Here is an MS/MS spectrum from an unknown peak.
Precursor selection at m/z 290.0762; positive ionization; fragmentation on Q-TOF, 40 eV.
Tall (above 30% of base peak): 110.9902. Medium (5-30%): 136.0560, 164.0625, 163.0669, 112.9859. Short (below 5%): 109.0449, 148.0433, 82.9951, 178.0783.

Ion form [M+H]+; neutral M computed as 290.0762 - 1.0073 = 289.0689.
Accurate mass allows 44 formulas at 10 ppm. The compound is C14H12FN3OS (+1.4 ppm, 10 rings plus double bonds).
Fragment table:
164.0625 C8H7FN3+, loss of C6H6OS
136.0560 C8H7FN+, loss of C6H6N2OS
109.0449 C7H6F+, loss of C7H7N3OS; fluorobenzyl
82.9951 C4H3S+, loss of C10H10FN3O
Substructure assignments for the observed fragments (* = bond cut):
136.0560 *CNc1ccc(F)cc1C
109.0449 *c1ccc(F)cc1C
82.9951 *c1cccs1
Answer: C14H12FN3OS, Cc1cc(F)ccc1NCc1noc(-c2cccs2)n1
